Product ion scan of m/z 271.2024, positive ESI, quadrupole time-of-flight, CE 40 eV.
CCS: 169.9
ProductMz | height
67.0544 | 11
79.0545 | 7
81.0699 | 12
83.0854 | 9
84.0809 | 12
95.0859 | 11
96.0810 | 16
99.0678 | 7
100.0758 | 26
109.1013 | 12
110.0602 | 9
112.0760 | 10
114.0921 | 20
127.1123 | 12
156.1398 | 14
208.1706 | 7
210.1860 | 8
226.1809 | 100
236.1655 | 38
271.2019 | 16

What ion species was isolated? [M+H]+
Monoisotopic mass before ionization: 270.1943
Formula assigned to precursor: C14H27N2O3+
m/z 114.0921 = C6H12NO+
Detected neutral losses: CH3NO (formamide (or NH3 + CO)) to 226.1809
Proposed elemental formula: C14H26N2O3
Give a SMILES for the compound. NC(=O)C1(O)CCCN(CCCC2CCOCC2)C1
